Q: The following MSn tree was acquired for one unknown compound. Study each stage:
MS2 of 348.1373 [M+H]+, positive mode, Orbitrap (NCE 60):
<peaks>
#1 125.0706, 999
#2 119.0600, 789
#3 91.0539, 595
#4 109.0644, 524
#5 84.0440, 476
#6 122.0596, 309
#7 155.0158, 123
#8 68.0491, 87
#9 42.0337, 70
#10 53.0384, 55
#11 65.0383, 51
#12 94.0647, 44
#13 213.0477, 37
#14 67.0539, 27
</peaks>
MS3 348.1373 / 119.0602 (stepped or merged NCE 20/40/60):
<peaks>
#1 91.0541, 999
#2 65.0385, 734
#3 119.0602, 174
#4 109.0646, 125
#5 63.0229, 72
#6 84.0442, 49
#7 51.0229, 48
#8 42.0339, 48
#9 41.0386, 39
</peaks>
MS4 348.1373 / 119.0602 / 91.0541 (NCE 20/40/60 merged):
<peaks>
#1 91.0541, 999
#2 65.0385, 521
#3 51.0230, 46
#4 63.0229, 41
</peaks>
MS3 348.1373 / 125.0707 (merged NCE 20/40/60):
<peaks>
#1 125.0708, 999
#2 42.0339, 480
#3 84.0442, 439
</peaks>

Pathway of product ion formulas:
C17H22N3O3S+, minus C10H15NO3S gives C7H7N2+, minus N2 gives C7H7+
C17H22N3O3S+, minus C11H13NO2S gives C6H9N2O+
1. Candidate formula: C17H21N3O3S
2. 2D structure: Cc1ccc(S(=O)(=O)N2CCC(Oc3cc(C)nc(C)n3)C2)cc1
